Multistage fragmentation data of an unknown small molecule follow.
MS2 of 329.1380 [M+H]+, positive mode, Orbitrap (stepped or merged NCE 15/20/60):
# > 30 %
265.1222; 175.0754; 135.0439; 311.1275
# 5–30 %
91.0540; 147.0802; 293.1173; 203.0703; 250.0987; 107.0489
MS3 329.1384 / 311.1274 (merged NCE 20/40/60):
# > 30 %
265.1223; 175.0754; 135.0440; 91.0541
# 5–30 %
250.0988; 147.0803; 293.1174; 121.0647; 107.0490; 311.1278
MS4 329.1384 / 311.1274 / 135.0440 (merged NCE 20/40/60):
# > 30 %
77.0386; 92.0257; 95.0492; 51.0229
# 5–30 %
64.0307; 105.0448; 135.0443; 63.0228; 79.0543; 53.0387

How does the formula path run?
C19H21O5+, minus H2O gives C19H19O4+, minus C11H12O2 gives C8H7O2+
1. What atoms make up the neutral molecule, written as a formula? C19H20O5
2. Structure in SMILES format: COc1ccccc1C(=O)C(CCC(=O)O)c1ccccc1OC
